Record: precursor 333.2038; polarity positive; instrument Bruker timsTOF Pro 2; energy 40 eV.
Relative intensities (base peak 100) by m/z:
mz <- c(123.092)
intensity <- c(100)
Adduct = [M+H]+
Neutral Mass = 332.1961
Precursor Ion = C16H25N6O2+
Formula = C16H24N6O2
Rdbe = 8
Smiles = O=C(C)NC1(c2nc(C)no2)CCN(Cc2c(C)nn(C)c2C)C1
